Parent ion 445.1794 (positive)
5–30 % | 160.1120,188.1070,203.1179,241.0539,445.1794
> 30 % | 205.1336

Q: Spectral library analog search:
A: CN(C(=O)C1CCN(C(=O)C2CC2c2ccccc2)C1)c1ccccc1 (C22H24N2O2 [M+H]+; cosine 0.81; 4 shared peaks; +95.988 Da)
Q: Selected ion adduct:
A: [M+H]+
Q: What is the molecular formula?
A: C23H26ClFN4O2
Q: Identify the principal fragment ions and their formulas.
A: 241.0539 C11H11ClFN2O+; 205.1336 C12H17N2O+; 203.1179 C12H15N2O+; 188.1070 C12H14NO+; 160.1120 C11H14N+
Q: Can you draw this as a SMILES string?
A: NC(=O)C1(c2ccccc2)CCN(C(=O)NC2CCN(c3ccc(Cl)c(F)c3)C2)CC1
Q: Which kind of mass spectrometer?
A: Orbitrap ID-X
Q: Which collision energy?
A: 20% (normalized)
